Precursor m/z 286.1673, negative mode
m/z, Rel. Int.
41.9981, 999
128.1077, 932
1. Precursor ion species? [M-H]-
2. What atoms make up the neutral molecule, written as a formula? C15H21N5O
3. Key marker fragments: 41.9981 = cyanate
4. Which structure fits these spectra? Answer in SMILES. C(C)(CCC)CC(=O)NCc1ccc(-c2nn[nH]n2)cc1
5. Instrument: Orbitrap ID-X
6. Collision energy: NCE 60
